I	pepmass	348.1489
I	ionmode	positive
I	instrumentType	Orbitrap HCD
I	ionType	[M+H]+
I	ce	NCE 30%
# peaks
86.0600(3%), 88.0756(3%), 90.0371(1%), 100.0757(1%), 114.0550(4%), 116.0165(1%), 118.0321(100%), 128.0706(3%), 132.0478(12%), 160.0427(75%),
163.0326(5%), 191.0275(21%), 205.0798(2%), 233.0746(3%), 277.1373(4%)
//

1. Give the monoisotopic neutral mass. 347.1416
2. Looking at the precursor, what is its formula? C16H22N5O2S+
3. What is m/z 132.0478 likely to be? C5H10NOS+
4. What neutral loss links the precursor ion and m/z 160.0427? C10H12N4
5. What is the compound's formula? C16H21N5O2S
6. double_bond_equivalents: 9
7. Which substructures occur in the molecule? amide; thioether; benzene ring; morpholine
8. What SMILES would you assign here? CC(C)c1ccc(-n2nnnc2SCC(=O)N2CCOCC2)cc1
